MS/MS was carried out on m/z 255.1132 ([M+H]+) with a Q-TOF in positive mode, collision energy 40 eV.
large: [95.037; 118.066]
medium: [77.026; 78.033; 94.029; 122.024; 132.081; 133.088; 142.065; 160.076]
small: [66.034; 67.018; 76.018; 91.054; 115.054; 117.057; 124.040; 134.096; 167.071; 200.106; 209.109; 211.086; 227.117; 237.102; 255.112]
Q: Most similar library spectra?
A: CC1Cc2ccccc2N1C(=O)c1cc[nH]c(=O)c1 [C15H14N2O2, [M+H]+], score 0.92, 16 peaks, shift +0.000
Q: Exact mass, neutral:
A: 254.1055
Q: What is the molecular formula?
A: C15H14N2O2
Q: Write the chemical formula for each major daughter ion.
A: 160.076 C10H10NO+, 133.088 C9H11N+, 132.081 C9H10N+, 122.024 C6H4NO2+, 118.066 C8H8N+, 95.037 C5H5NO+, 94.029 C5H4NO+, 77.026 C5H3N+
Q: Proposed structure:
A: c1cccc2c1C(C)CN2C(=O)c1cc[nH]c(=O)c1
